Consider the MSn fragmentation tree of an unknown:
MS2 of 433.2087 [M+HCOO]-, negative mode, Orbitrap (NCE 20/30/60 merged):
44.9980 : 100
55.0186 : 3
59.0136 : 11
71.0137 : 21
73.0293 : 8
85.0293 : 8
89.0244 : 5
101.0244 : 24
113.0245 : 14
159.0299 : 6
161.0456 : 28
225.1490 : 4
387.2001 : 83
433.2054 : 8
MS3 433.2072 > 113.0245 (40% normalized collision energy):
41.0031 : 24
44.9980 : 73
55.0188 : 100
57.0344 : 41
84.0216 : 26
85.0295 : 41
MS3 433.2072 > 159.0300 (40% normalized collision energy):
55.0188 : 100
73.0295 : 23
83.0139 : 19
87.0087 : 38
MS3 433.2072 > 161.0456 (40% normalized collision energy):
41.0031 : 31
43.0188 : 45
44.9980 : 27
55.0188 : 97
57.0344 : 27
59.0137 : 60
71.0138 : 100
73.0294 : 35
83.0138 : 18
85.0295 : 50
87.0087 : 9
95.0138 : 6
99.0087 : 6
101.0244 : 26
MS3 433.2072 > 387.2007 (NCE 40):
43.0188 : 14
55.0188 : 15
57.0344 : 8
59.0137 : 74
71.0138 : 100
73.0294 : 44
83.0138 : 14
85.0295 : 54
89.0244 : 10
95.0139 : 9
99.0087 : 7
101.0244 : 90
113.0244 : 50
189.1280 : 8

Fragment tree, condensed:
C20H33O10- -(C15H28O7)-> C5H5O3-
C20H33O10- -(C14H26O5)-> C6H7O5-
C20H33O10- -(C14H24O5)-> C6H9O5-
C20H33O10- -(CH2O2)-> C19H31O8-
Formula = C19H32O8
Class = Prenol lipids / Terpene glycosides
Smiles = CC1(C)CC(O)C(OC2OC(CO)C(O)C(O)C2O)C(C)=C1CCC(C)=O
